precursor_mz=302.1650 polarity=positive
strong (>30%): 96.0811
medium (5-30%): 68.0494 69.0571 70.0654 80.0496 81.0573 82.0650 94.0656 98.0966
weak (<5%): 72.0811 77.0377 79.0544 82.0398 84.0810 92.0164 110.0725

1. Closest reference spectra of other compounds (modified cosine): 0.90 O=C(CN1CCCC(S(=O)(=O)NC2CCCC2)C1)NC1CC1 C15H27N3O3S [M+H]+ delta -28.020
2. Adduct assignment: [M+H]+
3. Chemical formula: C12H23N5O2S
4. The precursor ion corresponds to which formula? C12H24N5O2S+
5. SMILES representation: CCn1ncnc1CN1CCCC(S(=O)(=O)N(C)C)C1
6. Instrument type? Bruker timsTOF Pro 2
7. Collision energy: 60 eV
8. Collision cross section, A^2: 165.2
